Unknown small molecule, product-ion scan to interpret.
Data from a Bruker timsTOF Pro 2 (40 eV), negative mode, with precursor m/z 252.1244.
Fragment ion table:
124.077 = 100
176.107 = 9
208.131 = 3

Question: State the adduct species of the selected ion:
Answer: [M-H]-
Question: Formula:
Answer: C13H19NO4
Question: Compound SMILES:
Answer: COC1(C(=O)O)CCN(C(=O)C2CC3CC3C2)C1
Question: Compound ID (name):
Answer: 3-methoxy-1-[(1R,3r,5S)-bicyclo[3.1.0]hexane-3-carbonyl]pyrrolidine-3-carboxylic acid
